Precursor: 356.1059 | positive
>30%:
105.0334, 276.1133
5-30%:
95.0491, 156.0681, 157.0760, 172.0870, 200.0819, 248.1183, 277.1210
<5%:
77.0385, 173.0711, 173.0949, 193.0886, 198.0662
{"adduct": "[M+H]+", "formula": "C18H17N3O3S", "fragments": "277.1210 C17H15N3O+, 276.1133 C17H14N3O+, 248.1183 C16H14N3+, 157.0760 C10H9N2+, 105.0334 C7H5O+", "smiles": "S(C)(=O)(=O)c1ccc(C(=O)Nc2cccc(-c3nccn3C)c2)cc1", "instrument": "Orbitrap ID-X", "collision_energy": "NCE 60%"}
